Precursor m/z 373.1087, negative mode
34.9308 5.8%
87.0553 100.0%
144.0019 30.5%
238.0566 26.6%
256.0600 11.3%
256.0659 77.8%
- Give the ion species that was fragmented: [M+HCOO]-
- Give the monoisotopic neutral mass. 328.1102
- State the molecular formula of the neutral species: C14H18ClFN4O2
- What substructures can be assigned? amide; aniline nitrogen; urea; benzene ring; pyrrolidine; aryl fluoride; aryl chloride
- Best-matching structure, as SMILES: NC(=O)CCNC(=O)NC1CCN(c2ccc(F)c(Cl)c2)C1
- MS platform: Bruker timsTOF Pro 2
- Collision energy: 40 eV
- Collision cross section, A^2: 189.3
